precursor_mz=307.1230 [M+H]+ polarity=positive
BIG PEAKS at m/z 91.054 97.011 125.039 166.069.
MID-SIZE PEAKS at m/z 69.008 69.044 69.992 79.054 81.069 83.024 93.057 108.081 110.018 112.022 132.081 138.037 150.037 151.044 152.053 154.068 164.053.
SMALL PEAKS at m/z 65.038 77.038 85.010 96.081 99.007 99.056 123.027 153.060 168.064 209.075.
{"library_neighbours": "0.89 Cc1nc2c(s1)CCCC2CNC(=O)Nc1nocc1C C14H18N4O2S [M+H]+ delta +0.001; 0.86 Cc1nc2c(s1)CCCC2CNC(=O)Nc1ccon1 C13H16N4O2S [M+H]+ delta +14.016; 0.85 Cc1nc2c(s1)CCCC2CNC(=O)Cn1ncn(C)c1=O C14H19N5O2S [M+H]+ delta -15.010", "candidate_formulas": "C15H24Cl2O2 (+1.3 ppm), C14H18N4O2S (+2.2 ppm), C7H21ClFN6O2P (+6.9 ppm); 41 CHNOPSFCl formulas within 10 ppm", "formula": "C14H18N4O2S", "fragments": "166.069 C9H12NS+, 164.053 C9H10NS+, 152.053 C8H10NS+, 151.044 C8H9NS+, 150.037 C8H8NS+, 97.011 C5H5S+, 83.024 C3H3N2O+, 69.044 C3H5N2+", "smiles": "Cc1cc(NC(=O)NCC2CCCc3sc(C)nc32)no1", "name": "3-(5-methyl-1,2-oxazol-3-yl)-1-[(2-methyl-4,5,6,7-tetrahydro-1,3-benzothiazol-4-yl)methyl]urea", "instrument": "Bruker timsTOF Pro 2", "collision_energy": "60 eV", "ccs": "170.9"}
